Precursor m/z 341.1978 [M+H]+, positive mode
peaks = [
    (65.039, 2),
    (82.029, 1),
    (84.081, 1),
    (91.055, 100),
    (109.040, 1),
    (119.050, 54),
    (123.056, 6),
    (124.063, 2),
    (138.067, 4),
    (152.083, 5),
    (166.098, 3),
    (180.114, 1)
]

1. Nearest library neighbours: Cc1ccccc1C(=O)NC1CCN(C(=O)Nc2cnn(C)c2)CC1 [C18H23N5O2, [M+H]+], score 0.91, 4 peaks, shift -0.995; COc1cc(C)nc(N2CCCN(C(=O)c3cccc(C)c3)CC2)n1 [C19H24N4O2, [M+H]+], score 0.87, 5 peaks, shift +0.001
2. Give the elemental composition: C19H24N4O2
3. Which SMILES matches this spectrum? COc1nc(C)cc(N2CCCN(C(=O)c3cccc(C)c3)CC2)n1
4. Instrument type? Bruker timsTOF Pro 2
5. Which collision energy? 60 eV
6. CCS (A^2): 177.7
